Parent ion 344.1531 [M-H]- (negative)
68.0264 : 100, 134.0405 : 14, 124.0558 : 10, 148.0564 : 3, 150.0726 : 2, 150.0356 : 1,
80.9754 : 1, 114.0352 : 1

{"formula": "C17H20FN5O2", "groups": "amide; lactam; benzene ring; aryl fluoride", "name": "N-[1-(4-fluoro-2-methylphenyl)-2-oxopiperidin-3-yl]-3-(1H-1,2,4-triazol-1-yl)propanamide", "smiles": "Cc1cc(F)ccc1N1CCCC(NC(=O)CCn2cncn2)C1=O", "instrument": "Bruker timsTOF Pro 2", "collision_energy": "60 eV", "ccs": "182.4"}
